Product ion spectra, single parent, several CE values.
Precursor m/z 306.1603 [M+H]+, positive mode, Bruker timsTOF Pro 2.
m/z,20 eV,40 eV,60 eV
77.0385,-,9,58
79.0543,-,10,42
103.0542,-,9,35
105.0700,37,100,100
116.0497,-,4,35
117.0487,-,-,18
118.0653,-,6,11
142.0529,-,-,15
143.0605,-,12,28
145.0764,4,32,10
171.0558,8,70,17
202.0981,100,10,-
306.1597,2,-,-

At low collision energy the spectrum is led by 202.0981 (C11H12N3O+); at high energy, 105.0700 (C8H9+) takes over.
FORMULA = C19H19N3O
SMILES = CC(c1ccccc1)N(C)C(=O)c1ccc(-n2cccn2)cc1
